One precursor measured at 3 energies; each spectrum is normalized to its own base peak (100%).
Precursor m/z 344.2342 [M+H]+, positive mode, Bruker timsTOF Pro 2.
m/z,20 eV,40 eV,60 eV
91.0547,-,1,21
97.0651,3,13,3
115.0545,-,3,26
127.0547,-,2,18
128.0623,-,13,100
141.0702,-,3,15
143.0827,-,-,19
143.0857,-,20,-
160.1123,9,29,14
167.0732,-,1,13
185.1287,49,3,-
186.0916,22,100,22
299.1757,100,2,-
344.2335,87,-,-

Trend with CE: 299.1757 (C18H23N2O2+) dominant early, 128.0623 (C10H8+) dominant late.
Q: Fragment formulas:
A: 299.1757 C18H23N2O2+, 186.0916 C12H12NO+, 185.1287 C9H17N2O2+, 167.0732 C12H9N+, 160.1123 C11H14N+, 143.0857 C11H11+, 141.0702 C11H9+, 128.0623 C10H8+
Q: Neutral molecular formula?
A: C20H29N3O2
Q: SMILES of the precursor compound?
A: CN(C)C1(CNC(=O)N2CCC=C(c3ccccc3)C2)CCOCC1
